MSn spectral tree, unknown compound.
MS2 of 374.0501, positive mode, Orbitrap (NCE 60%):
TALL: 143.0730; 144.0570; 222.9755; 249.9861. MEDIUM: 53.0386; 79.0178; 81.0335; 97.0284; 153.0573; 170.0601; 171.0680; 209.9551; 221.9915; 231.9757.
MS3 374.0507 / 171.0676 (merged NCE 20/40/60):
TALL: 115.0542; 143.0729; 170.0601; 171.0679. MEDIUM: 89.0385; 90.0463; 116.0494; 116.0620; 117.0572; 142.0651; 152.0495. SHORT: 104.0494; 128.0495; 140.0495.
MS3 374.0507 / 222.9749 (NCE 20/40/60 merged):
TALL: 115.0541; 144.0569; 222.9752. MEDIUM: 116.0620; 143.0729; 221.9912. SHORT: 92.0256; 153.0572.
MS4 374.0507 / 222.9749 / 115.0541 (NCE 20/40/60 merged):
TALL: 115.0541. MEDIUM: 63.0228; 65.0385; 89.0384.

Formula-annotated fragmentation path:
C17H17BrN3O2+, minus C6H8BrN2O gives C11H9NO+
Which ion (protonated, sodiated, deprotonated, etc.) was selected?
[M+H]+
Proposed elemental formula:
C17H16BrN3O2
Candidate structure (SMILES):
Cc1cc(C)n(Cc2ccc(C(=O)Nc3cccc(Br)c3)o2)n1
Which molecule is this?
N-(3-bromophenyl)-5-[(3,5-dimethyl-1H-pyrazol-1-yl)methyl]-2-furamide
